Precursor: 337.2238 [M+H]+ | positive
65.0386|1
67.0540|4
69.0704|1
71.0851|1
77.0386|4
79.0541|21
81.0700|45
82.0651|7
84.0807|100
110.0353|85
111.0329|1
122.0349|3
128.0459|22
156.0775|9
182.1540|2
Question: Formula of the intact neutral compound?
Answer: C17H28N4O3
Question: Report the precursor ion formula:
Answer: C17H29N4O3+
Question: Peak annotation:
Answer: 128.0459 C4H6N3O2+, 110.0353 C4H4N3O+, 84.0807 C5H10N+, 81.0700 C6H9+, 79.0541 C6H7+
Question: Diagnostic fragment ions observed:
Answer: 84.0807 = tetrahydropyridinium (piperidine type)
Question: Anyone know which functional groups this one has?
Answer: ester, amide, piperidine, pyrazole
Question: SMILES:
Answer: N1(C(=O)CCC(C)C)CCC(n2ncc(C(=O)OCC)c2N)CC1
Question: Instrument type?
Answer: Bruker timsTOF Pro 2
Question: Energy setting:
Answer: 60 eV
Question: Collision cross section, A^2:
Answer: 183.2
